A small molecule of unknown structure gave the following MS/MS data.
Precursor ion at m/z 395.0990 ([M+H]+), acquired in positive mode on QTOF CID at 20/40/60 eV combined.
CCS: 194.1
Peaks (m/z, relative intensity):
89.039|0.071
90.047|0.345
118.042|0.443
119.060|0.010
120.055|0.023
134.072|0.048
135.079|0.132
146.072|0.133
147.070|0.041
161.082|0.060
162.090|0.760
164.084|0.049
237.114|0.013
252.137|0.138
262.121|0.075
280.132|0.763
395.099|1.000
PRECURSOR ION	C17H17F2N4O3S+
FORMULA	C17H16F2N4O3S
SMILES	Cc1[nH]c2ncnc(NC(=O)c3ccc(CS(=O)(=O)C(F)F)cc3)c2c1C
NAME	4-(difluoromethanesulfonylmethyl)-N-{5,6-dimethyl-7H-pyrrolo[2,3-d]pyrimidin-4-yl}benzamide
